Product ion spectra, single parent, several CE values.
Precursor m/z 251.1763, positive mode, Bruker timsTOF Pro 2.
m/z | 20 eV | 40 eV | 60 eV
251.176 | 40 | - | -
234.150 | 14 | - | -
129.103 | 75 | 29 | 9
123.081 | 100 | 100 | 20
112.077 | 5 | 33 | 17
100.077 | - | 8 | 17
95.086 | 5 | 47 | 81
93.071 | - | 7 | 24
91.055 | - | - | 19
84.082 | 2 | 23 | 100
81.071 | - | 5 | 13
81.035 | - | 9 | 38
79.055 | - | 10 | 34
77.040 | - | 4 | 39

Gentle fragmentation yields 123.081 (C8H11O+) as the main ion, while stronger fragmentation makes 84.082 (C5H10N+) the main ion.
{"adduct": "[M+H]+", "fragments": "234.150 C14H20NO2+; 129.103 C6H13N2O+; 123.081 C8H11O+; 112.077 C6H10NO+; 100.077 C5H10NO+; 95.086 C7H11+; 93.071 C7H9+; 91.055 C7H7+", "formula": "C14H22N2O2", "smiles": "NC(=O)C1CCCN(C(=O)C=C2CCCCC2)C1"}
